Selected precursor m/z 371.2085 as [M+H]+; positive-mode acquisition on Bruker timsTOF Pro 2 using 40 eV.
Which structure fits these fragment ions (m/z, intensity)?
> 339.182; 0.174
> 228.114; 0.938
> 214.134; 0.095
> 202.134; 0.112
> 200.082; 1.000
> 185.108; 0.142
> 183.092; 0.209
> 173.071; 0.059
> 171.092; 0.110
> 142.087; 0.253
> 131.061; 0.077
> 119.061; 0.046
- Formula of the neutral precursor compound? C20H26N4O3
- Predicted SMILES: COC(=O)N1CCCC(C(=O)N2CCC(c3c[nH]c4ncccc34)CC2)C1
- Compound: methyl 3-(4-{1H-pyrrolo[2,3-b]pyridin-3-yl}piperidine-1-carbonyl)piperidine-1-carboxylate
